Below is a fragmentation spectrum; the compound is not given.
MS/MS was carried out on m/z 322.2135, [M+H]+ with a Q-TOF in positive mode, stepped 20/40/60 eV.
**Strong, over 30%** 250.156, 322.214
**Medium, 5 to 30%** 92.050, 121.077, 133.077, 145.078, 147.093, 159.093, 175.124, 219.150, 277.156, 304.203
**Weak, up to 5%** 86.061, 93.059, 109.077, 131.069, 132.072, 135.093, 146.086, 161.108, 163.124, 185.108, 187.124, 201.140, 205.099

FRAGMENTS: 304.203 C17H26N3O2+; 250.156 C13H20N3O2+; 219.150 C13H19N2O+; 175.124 C11H15N2+; 159.093 C10H11N2+; 147.093 C9H11N2+; 121.077 C7H9N2+; 92.050 C6H6N+
NEUTRAL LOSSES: H2O (water) to 304.203
FORMULA: C17H27N3O3
SMILES: Cc1ccnc(N2CC(COCC(=O)N(C)C)OC(C)(C)C2)c1
